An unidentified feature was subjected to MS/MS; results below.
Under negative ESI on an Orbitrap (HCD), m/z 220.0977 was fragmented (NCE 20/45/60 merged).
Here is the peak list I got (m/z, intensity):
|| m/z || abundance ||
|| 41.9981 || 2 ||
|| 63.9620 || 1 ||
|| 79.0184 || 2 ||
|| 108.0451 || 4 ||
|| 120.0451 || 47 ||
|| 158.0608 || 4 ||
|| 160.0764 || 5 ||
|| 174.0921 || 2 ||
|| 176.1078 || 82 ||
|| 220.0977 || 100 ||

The [M-H]- assignment implies a neutral mass of 220.0977 + 1.0073 = 221.1050 Da.
Filtering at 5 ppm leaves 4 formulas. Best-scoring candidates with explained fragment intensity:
C12H15NO3 -1.0 ppm, 99%
C7H16ClN5O +2.9 ppm, 1%
C6H16N5O2P +3.7 ppm, 11%
best_formula=C12H15NO3 ppm_error=-1.0 rdbe=6
Product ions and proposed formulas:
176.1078 C11H14NO-, loss of carbon dioxide (CO2)
160.0764 C10H10NO-, loss of C2H4O2
158.0608 C10H8NO-, loss of C2H6O2
120.0451 C7H6NO-, loss of C5H8O2
108.0451 C6H6NO-, loss of C6H8O2
Fragment-to-structure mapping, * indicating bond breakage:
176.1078 *c1cc2c([nH]c1=O)CCC(C)(C)C2
Our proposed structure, CC1(C)CCc2[nH]c(=O)c(C(=O)O)cc2C1, matches the formula C12H15NO3.
